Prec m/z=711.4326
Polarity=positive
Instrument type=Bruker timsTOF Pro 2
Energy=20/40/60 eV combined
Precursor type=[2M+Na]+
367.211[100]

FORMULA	C19H28N4O2
